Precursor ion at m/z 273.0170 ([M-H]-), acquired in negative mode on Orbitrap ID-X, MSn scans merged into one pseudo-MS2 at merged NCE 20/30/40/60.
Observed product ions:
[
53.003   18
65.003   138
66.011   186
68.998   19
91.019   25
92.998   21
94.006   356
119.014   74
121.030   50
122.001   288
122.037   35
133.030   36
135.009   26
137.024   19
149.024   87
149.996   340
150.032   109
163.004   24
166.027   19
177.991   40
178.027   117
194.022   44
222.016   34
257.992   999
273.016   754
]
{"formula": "C11H11ClO6", "smiles": "COc1c(O)c(Cl)c2c(c1O)C(=O)OC(C)C2O", "name": "5-chloro-4,6,8-trihydroxy-7-methoxy-3-methyl-3,4-dihydroisochromen-1-one"}
